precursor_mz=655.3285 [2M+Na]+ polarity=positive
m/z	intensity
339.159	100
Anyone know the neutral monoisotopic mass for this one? 316.1699. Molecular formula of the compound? C17H21FN4O. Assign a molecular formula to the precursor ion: C34H42F2N8NaO2+. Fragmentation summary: 339.159 C17H21FN4NaO+. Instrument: Bruker timsTOF Pro 2. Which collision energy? 20/40/60 eV combined. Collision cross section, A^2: 254.2.
